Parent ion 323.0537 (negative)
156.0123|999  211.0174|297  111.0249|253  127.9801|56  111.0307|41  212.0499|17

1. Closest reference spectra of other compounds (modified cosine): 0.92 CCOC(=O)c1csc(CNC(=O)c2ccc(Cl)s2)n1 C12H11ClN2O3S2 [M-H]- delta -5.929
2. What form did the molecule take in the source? [M-H]-
3. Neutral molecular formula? C14H16N2O3S2
4. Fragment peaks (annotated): 211.0174 C8H7N2O3S-; 156.0123 C6H6NO2S-; 127.9801 C4H2NO2S-
5. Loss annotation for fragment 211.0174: C6H8S
6. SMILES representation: CCOC(=O)c1csc(CNC(=O)c2sccc2CC)n1
7. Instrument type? Bruker timsTOF Pro 2
8. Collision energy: 20/40/60 eV combined
9. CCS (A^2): 181.2
